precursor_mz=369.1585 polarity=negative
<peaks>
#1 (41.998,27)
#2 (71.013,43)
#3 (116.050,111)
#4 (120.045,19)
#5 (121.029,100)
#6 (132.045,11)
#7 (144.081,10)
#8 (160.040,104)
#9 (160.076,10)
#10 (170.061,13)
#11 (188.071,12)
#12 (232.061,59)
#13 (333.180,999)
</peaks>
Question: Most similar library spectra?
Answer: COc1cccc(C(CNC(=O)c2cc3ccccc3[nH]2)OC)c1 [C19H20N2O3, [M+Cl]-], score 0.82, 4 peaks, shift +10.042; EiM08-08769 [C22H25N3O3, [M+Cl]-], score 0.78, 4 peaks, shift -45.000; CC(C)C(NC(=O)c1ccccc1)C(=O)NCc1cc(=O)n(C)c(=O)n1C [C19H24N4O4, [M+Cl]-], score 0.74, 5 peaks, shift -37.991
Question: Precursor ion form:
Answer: [M+Cl]-
Question: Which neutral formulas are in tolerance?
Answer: C18H26N2O4 (-0.5 ppm), C11H26N8O2S (-2.5 ppm), C11H23F5N6 (-4.0 ppm); 14 CHNOPSFCl formulas within 5 ppm
Question: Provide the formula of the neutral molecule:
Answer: C18H26N2O4
Question: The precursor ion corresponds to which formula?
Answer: C18H26ClN2O4-
Question: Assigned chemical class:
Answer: Amino acids, peptides, and analogues
Question: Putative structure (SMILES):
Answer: c1cccc(C(=O)NC(CCC(=O)O)C(=O)N(CCC)CCC)c1
Question: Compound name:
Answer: proglumide
Question: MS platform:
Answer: Orbitrap ID-X
Question: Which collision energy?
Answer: merged NCE 15/20/60
